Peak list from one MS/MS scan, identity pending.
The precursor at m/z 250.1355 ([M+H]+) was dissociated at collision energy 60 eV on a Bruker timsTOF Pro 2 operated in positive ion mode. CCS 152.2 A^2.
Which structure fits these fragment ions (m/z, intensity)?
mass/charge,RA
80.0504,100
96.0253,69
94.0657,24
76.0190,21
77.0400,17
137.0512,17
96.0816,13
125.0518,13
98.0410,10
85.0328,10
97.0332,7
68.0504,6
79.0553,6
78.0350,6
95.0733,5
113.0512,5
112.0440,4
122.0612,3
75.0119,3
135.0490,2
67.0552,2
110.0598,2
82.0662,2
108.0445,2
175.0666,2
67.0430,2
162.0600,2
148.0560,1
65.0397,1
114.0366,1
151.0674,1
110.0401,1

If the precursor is [M+H]+, then M = 250.1355 - 1.0073 = 249.1282 Da.
10 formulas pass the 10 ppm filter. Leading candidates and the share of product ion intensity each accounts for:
C13H16FN3O +1.9 ppm, 100%
C10H17F2N3O2 -2.6 ppm, 63%
C11H21FNO2P -4.7 ppm, 66%
C6H13F2N9 +8.1 ppm, 93%
C8H19N5O2S +9.1 ppm, 80%
No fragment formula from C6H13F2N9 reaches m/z 122.0612, yet C13H16FN3O explains it as C7H8NO+.
The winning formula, C13H16FN3O, shows a +1.9 ppm deviation and RDBE 7.
Observed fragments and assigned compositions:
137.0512 C7H6FN2+, loss of C6H11NO
125.0518 C6H6FN2+, loss of C7H11NO
98.0410 C5H5FN+, loss of C8H12N2O
96.0816 C6H10N+, loss of C7H7FN2O
96.0253 C5H3FN+, loss of C8H14N2O
Fragment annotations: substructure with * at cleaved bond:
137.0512 *C(*)CNc1ccc(F)cn1
125.0518 *CNc1ccc(F)cn1
98.0410 *c1ccc(F)cn1
96.0253 *c1ccc(F)cn1
Structure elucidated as Cc1noc(C)c1C(C)CNc1ccc(F)cn1; its formula is C13H16FN3O.
